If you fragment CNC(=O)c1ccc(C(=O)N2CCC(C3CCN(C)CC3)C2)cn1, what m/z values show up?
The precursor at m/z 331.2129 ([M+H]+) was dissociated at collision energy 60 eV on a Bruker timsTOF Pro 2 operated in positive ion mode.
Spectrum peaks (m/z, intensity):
- above 30% of base peak: 195.149,163.051,135.056,108.045,106.029,96.081,80.049,78.034
- 5-30%: 152.144,98.096,92.050,70.065
